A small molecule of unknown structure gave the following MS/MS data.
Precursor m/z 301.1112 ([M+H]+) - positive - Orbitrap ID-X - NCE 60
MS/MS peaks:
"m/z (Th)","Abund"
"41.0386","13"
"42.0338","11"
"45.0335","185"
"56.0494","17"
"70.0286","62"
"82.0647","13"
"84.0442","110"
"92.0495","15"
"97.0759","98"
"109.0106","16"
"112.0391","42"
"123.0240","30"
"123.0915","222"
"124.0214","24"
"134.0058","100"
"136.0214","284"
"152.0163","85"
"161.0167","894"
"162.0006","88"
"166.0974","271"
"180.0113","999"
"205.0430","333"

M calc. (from [M+H]+): 301.1112 - 1.0073 = 300.1039 Da
A 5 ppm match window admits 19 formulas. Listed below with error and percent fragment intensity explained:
C13H18FN2O3P +0.1 ppm, 52%
C15H16N4OS -1.9 ppm, 73%
C9H15F3N4O4 -2.1 ppm, 56%
Under C15H16N4OS, m/z 136.0214 reads as C7H6NS+; under C9H15F3N4O4 it has no valid formula.
Best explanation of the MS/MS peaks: C15H16N4OS (-1.9 ppm, RDBE 10).
Fragment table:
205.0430 C10H9N2OS+, loss of C5H8N2
166.0974 C8H12N3O+, loss of C7H5NS
162.0006 C8H4NOS+, loss of C7H13N3
161.0167 C8H5N2S+, loss of C7H12N2O
136.0214 C7H6NS+, loss of C8H11N3O
134.0058 C7H4NS+, loss of C8H13N3O
123.0915 C7H11N2+, loss of C8H6N2OS
97.0759 C5H9N2+, loss of C10H8N2OS
70.0286 C3H4NO+, loss of C12H13N3S
Parts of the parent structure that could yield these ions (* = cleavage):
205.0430 *CCNC(=O)c1nc2ccccc2s1
166.0974 *C(=O)NCCn1nc(C)cc1C
162.0006 *C(=O)c1nc2ccccc2s1
136.0214 *c1nc2ccccc2s1
We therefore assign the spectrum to Cc1cc(C)n(CCNC(=O)c2nc3ccccc3s2)n1, a compound of formula C15H16N4OS.
